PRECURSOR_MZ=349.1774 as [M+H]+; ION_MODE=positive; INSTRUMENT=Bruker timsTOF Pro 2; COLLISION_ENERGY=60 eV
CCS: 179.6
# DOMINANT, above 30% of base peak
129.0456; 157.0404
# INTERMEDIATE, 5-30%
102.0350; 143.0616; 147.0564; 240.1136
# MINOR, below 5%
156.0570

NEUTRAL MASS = 348.1699
PRECURSOR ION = C19H21N6O+
FRAGMENTS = 240.1136 C14H14N3O+; 157.0404 C9H5N2O+; 143.0616 C9H7N2+; 129.0456 C8H5N2+
FORMULA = C19H20N6O
RDBE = 13
GROUPS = amide; benzene ring; pyrrolidine
SMILES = n1nn(CC2CCCN2C(=O)c2cccc3nccnc23)cc1C1CC1
NAME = 5-[(2S)-2-[(4-cyclopropyl-1H-1,2,3-triazol-1-yl)methyl]pyrrolidine-1-carbonyl]quinoxaline
